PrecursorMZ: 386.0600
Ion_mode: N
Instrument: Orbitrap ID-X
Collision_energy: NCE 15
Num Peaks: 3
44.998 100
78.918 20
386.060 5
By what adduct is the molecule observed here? [M+HCOO]-. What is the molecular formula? C15H20BrNO3. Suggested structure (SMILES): O=C(NC1CCCCC1)C1C2CC3C(OC(=O)C31)C2Br.
